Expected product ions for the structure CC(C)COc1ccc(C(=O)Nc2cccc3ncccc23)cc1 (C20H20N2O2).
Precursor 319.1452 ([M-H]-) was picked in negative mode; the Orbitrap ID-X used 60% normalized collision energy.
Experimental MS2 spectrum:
Peak m/z = 41.998; 92.027; 218.061; 233.072; 261.067
Relative intensity = 9; 4; 20; 19; 100
ion = CNO-; C6H4O-; -; C15H9N2O-; C16H9N2O2-
